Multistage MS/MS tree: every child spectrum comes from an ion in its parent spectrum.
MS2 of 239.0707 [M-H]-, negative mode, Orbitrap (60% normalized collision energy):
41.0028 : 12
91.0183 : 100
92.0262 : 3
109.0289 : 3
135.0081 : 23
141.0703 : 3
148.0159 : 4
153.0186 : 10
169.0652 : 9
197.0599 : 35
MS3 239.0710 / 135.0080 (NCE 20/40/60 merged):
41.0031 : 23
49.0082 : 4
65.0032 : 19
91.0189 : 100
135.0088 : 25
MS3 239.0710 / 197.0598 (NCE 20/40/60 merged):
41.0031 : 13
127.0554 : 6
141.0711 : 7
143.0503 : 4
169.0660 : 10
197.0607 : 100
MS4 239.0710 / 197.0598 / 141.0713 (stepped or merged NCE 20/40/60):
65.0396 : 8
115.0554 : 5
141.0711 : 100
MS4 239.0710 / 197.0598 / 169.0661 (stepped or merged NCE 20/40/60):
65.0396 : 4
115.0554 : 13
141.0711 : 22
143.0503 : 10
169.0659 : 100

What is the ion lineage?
C15H11O3-, minus C8H8 gives C7H3O3-
C15H11O3-, minus C2H2O gives C13H9O2-, minus C2O2 gives C11H9-
C15H11O3-, minus C2H2O gives C13H9O2-, minus CO gives C12H9O-
formula	C15H12O3
name	7-hydroxyflavanone
smiles	c1cccc(C2CC(=O)c3ccc(O)cc3O2)c1
